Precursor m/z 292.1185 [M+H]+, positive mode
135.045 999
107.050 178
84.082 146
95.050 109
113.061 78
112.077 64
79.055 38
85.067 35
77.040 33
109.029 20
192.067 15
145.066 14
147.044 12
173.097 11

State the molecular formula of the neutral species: C15H17NO5
Which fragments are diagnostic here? 77.040 = phenyl
Best-matching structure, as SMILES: OC(=O)C(C)(NC(=O)C1COc2ccccc2O1)C1CC1
Instrument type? Bruker timsTOF Pro 2
Which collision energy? 40 eV
CCS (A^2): 159.2
